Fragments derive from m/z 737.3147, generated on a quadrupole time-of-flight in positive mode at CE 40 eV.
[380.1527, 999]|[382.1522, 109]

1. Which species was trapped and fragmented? [2M+Na]+
2. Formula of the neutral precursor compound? C18H23N5OS
